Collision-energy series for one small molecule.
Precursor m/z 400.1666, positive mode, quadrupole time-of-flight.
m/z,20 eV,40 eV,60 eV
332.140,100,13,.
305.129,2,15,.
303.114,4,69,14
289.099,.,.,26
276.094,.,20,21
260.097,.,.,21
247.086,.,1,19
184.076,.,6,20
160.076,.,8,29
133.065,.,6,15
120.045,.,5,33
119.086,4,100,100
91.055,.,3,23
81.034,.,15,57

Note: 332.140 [C20H18N3O2+] is the top peak at low CE, replaced by 119.086 [C9H11+] once the energy is high.
Q: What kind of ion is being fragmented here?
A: [M+H]+
Q: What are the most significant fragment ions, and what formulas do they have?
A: 332.140 C20H18N3O2+, 305.129 C19H17N2O2+, 303.114 C19H15N2O2+, 260.097 C17H12N2O+, 247.086 C16H11N2O+, 184.076 C12H10NO+, 160.076 C10H10NO+, 120.045 C7H6NO+
Q: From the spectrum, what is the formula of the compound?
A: C24H21N3O3
Q: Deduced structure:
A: CCc1ccc(C2c3c(-c4ccccc4O)n[nH]c3C(=O)N2Cc2ccco2)cc1
Q: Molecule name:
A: 4-(4-ethylphenyl)-5-[(furan-2-yl)methyl]-3-(2-hydroxyphenyl)-1H,4H,5H,6H-pyrrolo[3,4-c]pyrazol-6-one
